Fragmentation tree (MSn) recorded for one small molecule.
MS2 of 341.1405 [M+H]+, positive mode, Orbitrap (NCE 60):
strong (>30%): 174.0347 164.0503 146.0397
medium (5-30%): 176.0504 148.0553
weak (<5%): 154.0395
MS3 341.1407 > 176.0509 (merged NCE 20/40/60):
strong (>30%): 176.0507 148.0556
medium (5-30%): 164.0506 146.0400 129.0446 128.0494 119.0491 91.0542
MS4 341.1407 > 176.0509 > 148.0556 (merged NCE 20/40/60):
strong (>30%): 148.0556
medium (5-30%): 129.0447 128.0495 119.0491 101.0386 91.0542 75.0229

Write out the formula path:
C18H18FN4O2+ -(C8H11N3O)-> C10H7FNO+ -(CO)-> C9H7FN+
formula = C18H17FN4O2
smiles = Cc1nc(C2CCCCN2C(=O)c2cnc3ccc(F)cc3c2)no1
